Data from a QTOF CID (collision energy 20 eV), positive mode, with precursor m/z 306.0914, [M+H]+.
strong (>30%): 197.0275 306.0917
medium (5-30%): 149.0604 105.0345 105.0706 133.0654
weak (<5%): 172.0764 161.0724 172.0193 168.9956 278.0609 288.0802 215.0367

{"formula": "C14H15N3O3S", "smiles": "Cc1cnc(NS(=O)(=O)c2cccc3c2OCCC3)cn1"}
